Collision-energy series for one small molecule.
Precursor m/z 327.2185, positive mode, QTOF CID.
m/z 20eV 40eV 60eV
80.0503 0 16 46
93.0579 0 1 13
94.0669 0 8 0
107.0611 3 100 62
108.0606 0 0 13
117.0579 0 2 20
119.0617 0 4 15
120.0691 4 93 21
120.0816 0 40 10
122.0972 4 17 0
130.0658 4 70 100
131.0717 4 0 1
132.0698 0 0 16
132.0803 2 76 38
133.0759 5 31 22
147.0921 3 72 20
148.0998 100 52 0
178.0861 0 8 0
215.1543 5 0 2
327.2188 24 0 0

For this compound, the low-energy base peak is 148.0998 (C9H12N2+) and the high-energy base peak is 130.0658 (C9H8N+).
Question: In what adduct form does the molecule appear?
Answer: [M+H-NH3]+
Question: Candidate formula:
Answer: C19H29N5O
Question: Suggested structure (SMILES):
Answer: CCn1nc(C)c(CNC(=O)c2cnn(C3CCCCC3)c2C)c1C
Question: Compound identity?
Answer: 1-cyclohexyl-N-[(1-ethyl-3,5-dimethyl-1H-pyrazol-4-yl)methyl]-5-methyl-1H-pyrazole-4-carboxamide
